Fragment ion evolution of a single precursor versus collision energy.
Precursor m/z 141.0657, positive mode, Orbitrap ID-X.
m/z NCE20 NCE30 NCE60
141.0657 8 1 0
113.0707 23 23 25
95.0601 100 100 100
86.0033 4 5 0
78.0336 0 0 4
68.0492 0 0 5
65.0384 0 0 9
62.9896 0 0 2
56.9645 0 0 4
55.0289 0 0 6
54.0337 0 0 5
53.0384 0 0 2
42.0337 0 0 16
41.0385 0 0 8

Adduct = [M+H]+
Formula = C6H8N2O2
Smiles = n1[nH]c(C)cc1CC(=O)O
